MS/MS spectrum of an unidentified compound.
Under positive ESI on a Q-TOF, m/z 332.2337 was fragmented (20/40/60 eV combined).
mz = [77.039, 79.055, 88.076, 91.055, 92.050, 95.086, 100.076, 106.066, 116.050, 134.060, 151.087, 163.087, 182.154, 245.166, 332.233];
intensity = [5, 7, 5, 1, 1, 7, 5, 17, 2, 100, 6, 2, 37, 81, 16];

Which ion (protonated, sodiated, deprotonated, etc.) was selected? [M+H]+. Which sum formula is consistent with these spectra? C19H29N3O2. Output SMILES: NC(=O)c1cccc(CNCC2(N3CCOCC3)CCCCC2)c1.
